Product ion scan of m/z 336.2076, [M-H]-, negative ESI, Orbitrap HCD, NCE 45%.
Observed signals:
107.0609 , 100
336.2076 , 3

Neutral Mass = 337.2154
Formula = C21H27N3O
Fragments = 107.0609 C6H7N2-
Name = rac-(1R,2R)-N-[(1-benzylcyclohexyl)methyl]-2-(1H-imidazol-4-yl)cyclopropane-1-carboxamide
Smiles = O=C(NCC1(Cc2ccccc2)CCCCC1)C1CC1c1c[nH]cn1
